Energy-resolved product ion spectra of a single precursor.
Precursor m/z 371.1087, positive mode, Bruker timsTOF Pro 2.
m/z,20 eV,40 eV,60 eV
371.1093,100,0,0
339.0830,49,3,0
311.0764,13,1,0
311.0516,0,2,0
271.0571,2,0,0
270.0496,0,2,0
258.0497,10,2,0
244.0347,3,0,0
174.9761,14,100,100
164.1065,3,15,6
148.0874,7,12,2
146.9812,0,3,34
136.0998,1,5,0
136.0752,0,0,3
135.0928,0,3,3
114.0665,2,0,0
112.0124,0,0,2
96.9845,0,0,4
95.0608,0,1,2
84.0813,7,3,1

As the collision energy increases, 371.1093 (C16H18ClF2N4O2+) gives way to 174.9761 (C7H2ClF2O+) as the dominant ion.
- Determine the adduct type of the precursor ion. [M+H]+
- Formula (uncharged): C16H17ClF2N4O2
- Predicted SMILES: COCc1n[nH]c(C2CCCCN2C(=O)c2cc(F)c(F)cc2Cl)n1
